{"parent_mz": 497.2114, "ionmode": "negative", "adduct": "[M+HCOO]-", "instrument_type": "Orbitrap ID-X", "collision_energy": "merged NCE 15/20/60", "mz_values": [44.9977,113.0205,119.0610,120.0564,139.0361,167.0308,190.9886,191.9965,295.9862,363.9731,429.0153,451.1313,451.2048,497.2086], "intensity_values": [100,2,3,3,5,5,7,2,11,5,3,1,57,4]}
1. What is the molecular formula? C24H26F2N6O
2. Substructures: amide, benzene ring, pyridine, piperazine, aryl fluoride
3. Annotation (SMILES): CC(NC(=O)CCc1ccc(F)c(F)c1)c1cncc(N2CCN(c3ccccn3)CC2)n1
